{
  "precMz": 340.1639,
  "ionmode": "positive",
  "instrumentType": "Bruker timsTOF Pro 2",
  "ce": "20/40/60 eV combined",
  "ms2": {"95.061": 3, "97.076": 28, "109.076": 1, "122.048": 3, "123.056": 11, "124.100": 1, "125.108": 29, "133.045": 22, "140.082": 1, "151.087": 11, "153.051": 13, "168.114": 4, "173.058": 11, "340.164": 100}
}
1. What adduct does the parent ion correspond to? [M+H]+
2. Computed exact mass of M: 339.1558
3. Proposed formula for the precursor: C17H21F3N3O+
4. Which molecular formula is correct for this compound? C17H20F3N3O
5. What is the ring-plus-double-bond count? 8
6. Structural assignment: CCn1nc(C)c(C(=O)NC(C)c2ccc(C(F)(F)F)cc2)c1C
